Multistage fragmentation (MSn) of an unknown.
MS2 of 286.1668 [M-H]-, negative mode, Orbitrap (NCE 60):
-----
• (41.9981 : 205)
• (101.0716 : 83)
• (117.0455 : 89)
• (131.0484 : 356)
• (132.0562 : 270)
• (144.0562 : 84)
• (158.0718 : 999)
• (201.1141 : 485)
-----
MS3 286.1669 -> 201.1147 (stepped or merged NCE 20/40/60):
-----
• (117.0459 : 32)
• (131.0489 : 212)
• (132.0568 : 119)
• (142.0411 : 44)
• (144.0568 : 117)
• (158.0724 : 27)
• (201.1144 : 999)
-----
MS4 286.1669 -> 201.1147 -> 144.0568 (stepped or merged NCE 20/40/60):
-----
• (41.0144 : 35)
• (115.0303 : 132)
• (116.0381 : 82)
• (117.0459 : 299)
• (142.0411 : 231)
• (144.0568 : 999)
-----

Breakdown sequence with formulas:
C15H20N5O- -(C4H7NO)-> C11H13N4- -(C3H7N)-> C8H6N3-
Q: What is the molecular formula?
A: C15H21N5O
Q: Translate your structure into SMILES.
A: CN(C)CC(=O)N1CCN(c2cccc3[nH]cnc23)CC1
